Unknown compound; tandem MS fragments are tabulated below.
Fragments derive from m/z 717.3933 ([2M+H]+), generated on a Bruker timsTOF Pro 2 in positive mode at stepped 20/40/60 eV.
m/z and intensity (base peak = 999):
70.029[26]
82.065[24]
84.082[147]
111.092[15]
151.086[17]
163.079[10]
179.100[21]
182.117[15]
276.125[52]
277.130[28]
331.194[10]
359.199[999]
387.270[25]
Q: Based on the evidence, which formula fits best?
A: C18H23FN6O
Q: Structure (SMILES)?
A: O=C(c1cn(C2CCNCC2)nn1)N1CCN(c2ccc(F)cc2)CC1
